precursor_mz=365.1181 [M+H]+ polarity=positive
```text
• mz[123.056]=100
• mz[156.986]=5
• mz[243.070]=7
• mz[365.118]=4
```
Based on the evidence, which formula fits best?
C17H18ClFN4O2
Peak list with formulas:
243.070 C11H13ClFN2O+, 156.986 C7H3ClFO+
rdbe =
10
Annotated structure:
C(=O)(c1ccc(F)cc1Cl)N1CCN(C(=O)c2cn[nH]c2CC)CC1
Title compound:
1-(2-chloro-4-fluorobenzoyl)-4-(5-ethyl-1H-pyrazole-4-carbonyl)piperazine
MS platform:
Bruker timsTOF Pro 2
Energy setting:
20 eV
Collision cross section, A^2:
187.1
